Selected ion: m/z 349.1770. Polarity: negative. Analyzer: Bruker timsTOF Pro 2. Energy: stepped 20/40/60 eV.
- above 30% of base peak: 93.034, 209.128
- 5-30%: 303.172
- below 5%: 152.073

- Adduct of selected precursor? [M+HCOO]-
- What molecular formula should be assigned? C17H24N2O3
- Count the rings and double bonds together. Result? 7
- Translate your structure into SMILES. CCNC(=O)C1(NC(=O)CCOc2ccccc2)CCCC1
